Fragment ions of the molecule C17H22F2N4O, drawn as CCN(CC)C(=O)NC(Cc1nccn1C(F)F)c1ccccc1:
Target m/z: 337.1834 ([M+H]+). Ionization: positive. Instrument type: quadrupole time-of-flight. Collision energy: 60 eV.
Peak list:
103.0553 <5>
115.0550 <3>
130.0660 <5>
144.0815 <2>
154.0658 <2>
156.0690 <8>
169.0769 <26>
171.0924 <100>
219.0735 <2> C12H9F2N2+
221.0895 <18> C12H11F2N2+
Collision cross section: 178.8
